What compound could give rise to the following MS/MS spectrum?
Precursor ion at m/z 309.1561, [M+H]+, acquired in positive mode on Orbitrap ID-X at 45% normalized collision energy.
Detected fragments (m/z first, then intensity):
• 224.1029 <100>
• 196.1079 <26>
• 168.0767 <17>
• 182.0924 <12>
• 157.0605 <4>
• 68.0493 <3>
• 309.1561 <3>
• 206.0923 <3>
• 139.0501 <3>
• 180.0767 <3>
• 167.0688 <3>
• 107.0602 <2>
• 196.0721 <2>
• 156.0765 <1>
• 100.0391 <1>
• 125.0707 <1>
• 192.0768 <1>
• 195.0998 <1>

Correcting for [M+H]+, the parent compound comes out at 309.1561 - 1.0073 = 308.1488 Da.
At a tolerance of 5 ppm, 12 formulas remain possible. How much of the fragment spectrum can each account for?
C14H20N4O4 +1.2 ppm, 100%
C12H22F2N4OS +1.9 ppm, 61%
C11H21FN4O5 -2.5 ppm, 6%
C9H21ClN8O2 +4.0 ppm, 64%
Record: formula C14H20N4O4; mass accuracy +1.2 ppm; RDBE 7; chosen by fragment support.
Main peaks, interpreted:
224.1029 C10H14N3O3+, loss of C4H7NO
206.0923 C10H12N3O2+, loss of C4H9NO2
196.1079 C9H14N3O2+, loss of C5H7NO2
182.0924 C8H12N3O2+, loss of C6H9NO2
168.0767 C7H10N3O2+, loss of C7H11NO2
68.0493 C4H6N+, loss of C10H15N3O4
Everything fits COc1cc(OC)nc(N2CCOC(C(=O)NC3CC3)C2)n1, a C14H20N4O4 molecule.
Stereo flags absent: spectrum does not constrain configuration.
